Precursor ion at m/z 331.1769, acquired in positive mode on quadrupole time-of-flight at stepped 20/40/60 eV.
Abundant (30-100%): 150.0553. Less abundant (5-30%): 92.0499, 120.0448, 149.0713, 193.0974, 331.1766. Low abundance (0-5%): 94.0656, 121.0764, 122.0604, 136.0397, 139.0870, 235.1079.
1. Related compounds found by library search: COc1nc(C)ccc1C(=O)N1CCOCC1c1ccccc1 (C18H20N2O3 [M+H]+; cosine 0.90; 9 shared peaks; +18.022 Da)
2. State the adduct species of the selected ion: [M+H]+
3. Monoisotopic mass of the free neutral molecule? 330.1692
4. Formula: C17H22N4O3
5. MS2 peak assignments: 193.0974 C10H13N2O2+, 150.0553 C8H8NO2+, 149.0713 C8H9N2O+, 120.0448 C7H6NO+, 92.0499 C6H6N+
6. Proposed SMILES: COc1nc(C)ccc1C(=O)N1CCOCC1c1c(C)n[nH]c1C
